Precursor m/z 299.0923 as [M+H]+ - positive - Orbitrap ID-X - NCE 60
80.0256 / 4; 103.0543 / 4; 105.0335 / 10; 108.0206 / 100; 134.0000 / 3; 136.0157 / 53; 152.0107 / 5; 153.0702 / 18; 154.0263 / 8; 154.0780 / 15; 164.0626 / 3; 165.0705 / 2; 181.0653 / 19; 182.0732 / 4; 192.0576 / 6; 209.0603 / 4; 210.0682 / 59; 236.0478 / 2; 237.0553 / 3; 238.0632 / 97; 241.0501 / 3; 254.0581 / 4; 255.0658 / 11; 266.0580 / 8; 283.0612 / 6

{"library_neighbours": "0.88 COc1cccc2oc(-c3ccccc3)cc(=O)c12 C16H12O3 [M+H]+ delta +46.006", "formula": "C17H14O5", "fragments": "283.0612 C16H11O5+; 266.0580 C16H10O4+; 255.0658 C15H11O4+; 238.0632 C15H10O3+; 210.0682 C14H10O2+", "class": "Flavonoids / O-methylated flavonoids", "groups": "phenol; methoxy; benzene ring", "name": "Mosloflavone", "smiles": "COc1cc2oc(-c3ccccc3)cc(=O)c2c(O)c1OC", "reported_from": "Muntingia calabura, Mosla soochowensis and others"}
